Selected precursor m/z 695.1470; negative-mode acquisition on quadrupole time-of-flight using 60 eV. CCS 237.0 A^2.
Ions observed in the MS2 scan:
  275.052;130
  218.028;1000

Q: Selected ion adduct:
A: [2M-H]-
Q: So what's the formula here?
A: C16H16N2O5S
Q: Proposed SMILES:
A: CN(CCC(=O)O)C(=O)c1csc(-c2ccc3c(c2)OCCO3)n1
